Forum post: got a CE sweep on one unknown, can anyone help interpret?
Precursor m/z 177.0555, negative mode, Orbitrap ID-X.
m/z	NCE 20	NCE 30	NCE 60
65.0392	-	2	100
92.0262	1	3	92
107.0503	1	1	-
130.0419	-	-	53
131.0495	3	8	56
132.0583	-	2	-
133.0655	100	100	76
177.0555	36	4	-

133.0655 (C9H9O-) rules the low-energy spectrum, and 65.0392 (C5H5-) rules the high-energy one.
1. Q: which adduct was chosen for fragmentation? [M-H]-
2. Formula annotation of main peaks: 133.0655 C9H9O-, 131.0495 C9H7O-, 130.0419 C9H6O-, 92.0262 C6H4O-, 65.0392 C5H5-
3. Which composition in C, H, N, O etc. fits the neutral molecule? C10H10O3
4. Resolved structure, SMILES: O=C(O)C1CC1c1cccc(O)c1
